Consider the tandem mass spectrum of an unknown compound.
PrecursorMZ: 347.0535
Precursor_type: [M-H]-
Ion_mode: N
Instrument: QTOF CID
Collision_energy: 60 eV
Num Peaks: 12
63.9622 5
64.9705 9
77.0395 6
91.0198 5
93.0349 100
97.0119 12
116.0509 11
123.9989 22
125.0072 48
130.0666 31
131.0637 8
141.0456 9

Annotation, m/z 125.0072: C6H5OS-
Which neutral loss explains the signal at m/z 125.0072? C10H10N2O2S
Composition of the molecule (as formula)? C16H16N2O3S2
Index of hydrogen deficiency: 10
Translate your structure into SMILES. Cc1cc(C#N)ccc1S(=O)(=O)NCCS(=O)c1ccccc1
Assigned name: N-[2-(benzenesulfinyl)ethyl]-4-cyano-2-methylbenzene-1-sulfonamide
